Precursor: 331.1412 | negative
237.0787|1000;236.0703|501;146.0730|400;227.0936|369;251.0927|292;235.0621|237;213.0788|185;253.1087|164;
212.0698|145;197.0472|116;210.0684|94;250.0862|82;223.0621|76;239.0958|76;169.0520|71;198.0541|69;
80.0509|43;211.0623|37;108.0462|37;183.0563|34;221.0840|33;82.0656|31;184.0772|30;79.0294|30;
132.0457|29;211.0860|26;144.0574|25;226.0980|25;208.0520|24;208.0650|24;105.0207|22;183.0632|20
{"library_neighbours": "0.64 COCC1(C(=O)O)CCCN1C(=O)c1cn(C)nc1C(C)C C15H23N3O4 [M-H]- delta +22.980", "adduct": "[M-H]-", "neutral_mass": "332.1485", "candidate_formulas": "C16H20N4O4 (+0.1 ppm), C18H27Cl2F (+3.3 ppm), C17H21FN4S (+4.2 ppm); 49 CHNOPSFCl formulas within 10 ppm", "formula": "C16H20N4O4", "fragments": "253.1087 C14H13N4O-, 251.0927 C14H11N4O-, 237.0787 C13H9N4O-, 227.0936 C12H11N4O-, 213.0788 C11H9N4O-, 210.0684 C12H8N3O-, 197.0472 C10H5N4O-, 146.0730 C8H8N3-", "rdbe": "9", "groups": "carboxylic acid, amide, methoxy, pyridine, pyrrolidine, pyrazole", "smiles": "c1(C(=O)N2CCCC2(COC)C(=O)O)cnc2c(c1)c(C)nn2C", "instrument": "Bruker timsTOF Pro 2", "collision_energy": "60 eV", "ccs": "177.6"}
